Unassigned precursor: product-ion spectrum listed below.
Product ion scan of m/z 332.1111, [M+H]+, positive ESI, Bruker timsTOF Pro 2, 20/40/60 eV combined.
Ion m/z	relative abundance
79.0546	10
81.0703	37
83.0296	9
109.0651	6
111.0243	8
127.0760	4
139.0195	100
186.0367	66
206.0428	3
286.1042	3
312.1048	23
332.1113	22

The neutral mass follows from [M+H]+ as 332.1111 - 1.0073 = 331.1038 Da.
Formula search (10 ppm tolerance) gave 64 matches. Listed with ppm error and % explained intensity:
C18H18FNO2S -1.2 ppm, 100%
C15H16F3NO4 +2.1 ppm, 100%
C11H15F2N7OS +3.4 ppm, 100%
C18H15F2NO3 +5.5 ppm, 100%
Spectrum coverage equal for C15H16F3NO4 and C18H15F2NO3. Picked C15H16F3NO4, +2.1 ppm, RDBE 7.
My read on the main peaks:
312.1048 C15H16F2NO4+, loss of hydrogen fluoride (FH)
139.0195 C7H4FO2+, loss of C8H13F2NO2
83.0296 C5H4F+, loss of C10H13F2NO4
81.0703 C6H9+, loss of C9H8F3NO4
79.0546 C6H7+, loss of C9H10F3NO4
Portions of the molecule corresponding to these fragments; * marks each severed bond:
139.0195 *Oc1cc(F)ccc1C(*)=O
81.0703 *C1CCC(*)CC1
79.0546 *C1CCC(*)CC1
The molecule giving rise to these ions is C(=O)(NC1CCC(C(=O)O)CC1)c1ccc(F)cc1OC(F)F (C15H16F3NO4).
No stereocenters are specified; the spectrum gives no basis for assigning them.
